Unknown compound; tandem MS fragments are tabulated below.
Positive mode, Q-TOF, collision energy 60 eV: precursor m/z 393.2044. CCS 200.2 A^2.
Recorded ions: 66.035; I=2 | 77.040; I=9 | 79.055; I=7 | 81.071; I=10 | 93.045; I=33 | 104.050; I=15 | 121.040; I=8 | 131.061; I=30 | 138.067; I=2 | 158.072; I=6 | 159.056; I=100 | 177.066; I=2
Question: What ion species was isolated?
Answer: [M+H]+
Question: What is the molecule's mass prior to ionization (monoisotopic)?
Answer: 392.1961
Question: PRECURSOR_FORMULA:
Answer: C21H25N6O2+
Question: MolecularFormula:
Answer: C21H24N6O2
Question: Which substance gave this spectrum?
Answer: rac-5-methyl-N-[(1R,2R)-2-{6-methylimidazo[1,2-a]pyridine-2-amido}cyclohexyl]pyrazine-2-carboxamide
Question: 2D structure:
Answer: Cc1ccc2nc(C(=O)NC3CCCCC3NC(=O)c3cnc(C)cn3)cn2c1
